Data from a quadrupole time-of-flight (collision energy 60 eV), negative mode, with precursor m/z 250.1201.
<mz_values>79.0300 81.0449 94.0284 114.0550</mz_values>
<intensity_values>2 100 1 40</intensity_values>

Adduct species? [M-H]-
Formula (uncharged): C12H17N3O3
Substructure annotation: carboxylic acid, amide, pyrrolidine, pyrazole
Enter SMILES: Cc1cnn(CCC(=O)N2CCCC2C(=O)O)c1
